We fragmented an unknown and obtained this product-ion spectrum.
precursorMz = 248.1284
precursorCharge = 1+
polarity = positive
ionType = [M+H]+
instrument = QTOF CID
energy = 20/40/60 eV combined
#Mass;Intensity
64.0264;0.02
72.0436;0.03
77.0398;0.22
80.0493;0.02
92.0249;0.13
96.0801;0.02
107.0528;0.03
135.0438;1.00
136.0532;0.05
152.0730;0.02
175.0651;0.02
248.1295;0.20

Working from [M+H]+: M = 248.1284 - 1.0073 = 247.1211 Da.
The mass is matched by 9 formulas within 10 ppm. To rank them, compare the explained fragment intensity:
C8H18N5O2P +5.3 ppm, 88%
C7H14FN7O2 +7.4 ppm, 88%
C14H17NO3 +1.1 ppm, 85%
Result: C14H17NO3 (+1.1 ppm, RDBE 7). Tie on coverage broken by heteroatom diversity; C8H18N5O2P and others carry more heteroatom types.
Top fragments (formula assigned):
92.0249 C6H4O+, loss of C8H14NO2
77.0398 C6H5+, loss of C8H13NO3; phenyl
Annotation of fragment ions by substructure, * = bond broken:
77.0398 *c1ccccc1*
The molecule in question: 1-[3-(2-methylphenyl)propanamido]cyclopropane-1-carboxylic acid (C14H17NO3), SMILES Cc1ccccc1CCC(=O)NC1(C(=O)O)CC1.
